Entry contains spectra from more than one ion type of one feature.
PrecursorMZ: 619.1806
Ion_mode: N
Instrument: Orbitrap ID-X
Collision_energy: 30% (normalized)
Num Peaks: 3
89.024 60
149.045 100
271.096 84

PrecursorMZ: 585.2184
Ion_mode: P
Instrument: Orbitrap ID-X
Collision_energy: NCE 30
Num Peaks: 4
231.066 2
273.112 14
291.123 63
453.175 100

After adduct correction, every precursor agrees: 584.2112 from 619.1806 as [M+Cl]-; 584.2111 from 585.2184 as [M+H]+.
{"formula": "C27H36O14", "fragments": "from the [M+H]+ precursor, 453.175 C22H29O10+, 291.123 C16H19O5+, 273.112 C16H17O4+", "class": "Benzopyrans", "smiles": "COc1c2c(cc3oc(C)cc(=O)c13)OC(C(C)(C)OC1OC(COC3OCC(O)(CO)C3O)C(O)C(O)C1O)C2"}
